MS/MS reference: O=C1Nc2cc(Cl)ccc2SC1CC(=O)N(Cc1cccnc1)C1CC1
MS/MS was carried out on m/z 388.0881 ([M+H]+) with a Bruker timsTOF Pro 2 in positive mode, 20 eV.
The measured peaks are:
mz,intensity,formula
92.0506,2,C6H6N+
149.1075,57,C9H13N2+
197.9778,10,C8H5ClNOS+
239.9882,35,C10H7ClNO2S+
331.0300,2,C16H12ClN2O2S+
388.0881,100,C19H19ClN3O2S+
